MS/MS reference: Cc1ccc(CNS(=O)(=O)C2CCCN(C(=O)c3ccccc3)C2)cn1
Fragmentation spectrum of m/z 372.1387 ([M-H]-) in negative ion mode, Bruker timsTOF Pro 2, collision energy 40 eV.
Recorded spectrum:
strong (>30%): 185.0392
medium (5-30%): 63.9635 64.9705 92.0508 167.0288
